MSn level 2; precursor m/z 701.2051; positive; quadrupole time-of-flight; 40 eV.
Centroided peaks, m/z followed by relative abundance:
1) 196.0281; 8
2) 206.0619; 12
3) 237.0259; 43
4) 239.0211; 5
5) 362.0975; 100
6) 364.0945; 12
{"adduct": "[2M+Na]+", "formula": "C15H21N3O2S2", "smiles": "CC(C)c1noc(CS(=O)Cc2csc(C3CCCC3)n2)n1"}
